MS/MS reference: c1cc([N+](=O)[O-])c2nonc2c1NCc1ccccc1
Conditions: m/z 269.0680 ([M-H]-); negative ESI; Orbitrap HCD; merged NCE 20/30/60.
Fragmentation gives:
{41.998, 15} {45.993, 32}(NO2-) {65.014, 24} {89.014, 20}(C5HN2-) {90.022, 11}(C5H2N2-) {116.025, 100}(C6H2N3-) {148.015, 57}(C6H2N3O2-) {167.061, 9} {178.013, 55}(C6H2N4O3-) {206.072, 10}(C13H8N3-) {222.067, 34}(C13H8N3O-) {269.067, 58}(C13H9N4O3-)
